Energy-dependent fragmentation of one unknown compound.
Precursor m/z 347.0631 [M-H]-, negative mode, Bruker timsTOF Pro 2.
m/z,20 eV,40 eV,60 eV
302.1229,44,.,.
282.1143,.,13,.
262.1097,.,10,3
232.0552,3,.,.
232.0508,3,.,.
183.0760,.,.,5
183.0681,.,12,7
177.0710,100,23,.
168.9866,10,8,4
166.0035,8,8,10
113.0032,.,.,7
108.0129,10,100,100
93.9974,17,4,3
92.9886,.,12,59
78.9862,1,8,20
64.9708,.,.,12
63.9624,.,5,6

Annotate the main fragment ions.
108.0129 C2H6NO2S-; 93.9974 CH4NO2S-; 92.9886 CH3NO2S-; 78.9862 CH3O2S-; 64.9708 HO2S-
Deduce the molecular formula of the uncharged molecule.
C14H18ClFN2O3S
Connectivity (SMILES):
C1CCC(CS(=O)(=O)NC)N1C(=O)Cc1c(F)cccc1Cl
Title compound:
1-{1-[2-(2-chloro-6-fluorophenyl)acetyl]pyrrolidin-2-yl}-N-methylmethanesulfonamide
